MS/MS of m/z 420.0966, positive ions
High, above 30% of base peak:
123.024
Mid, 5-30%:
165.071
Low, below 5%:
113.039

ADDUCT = [M+H]+
FORMULA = C21H23BrFNO2
FRAGMENTS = 165.071 C10H10FO+, 123.024 C7H4FO+
CLASS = Organooxygen compounds / Carbonyl compounds
SMILES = O=C(CCCN1CCC(O)(c2ccc(Br)cc2)CC1)c1ccc(F)cc1
NAME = bromperidol
INSTRUMENT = Orbitrap ID-X
COLLISION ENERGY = NCE 60
